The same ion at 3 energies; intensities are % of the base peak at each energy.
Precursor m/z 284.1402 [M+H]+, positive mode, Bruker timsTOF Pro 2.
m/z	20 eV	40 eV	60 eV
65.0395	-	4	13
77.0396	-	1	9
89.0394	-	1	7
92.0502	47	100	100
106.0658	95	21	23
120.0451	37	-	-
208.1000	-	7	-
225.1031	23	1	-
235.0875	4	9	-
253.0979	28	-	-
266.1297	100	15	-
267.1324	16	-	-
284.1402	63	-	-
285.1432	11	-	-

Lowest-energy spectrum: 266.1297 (C16H16N3O+) on top. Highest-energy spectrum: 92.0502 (C6H6N+) on top.
1. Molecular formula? C16H17N3O2
2. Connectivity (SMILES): C(=O)(Nc1ccc(CC(=O)NC)cc1)c1cccc(C)n1
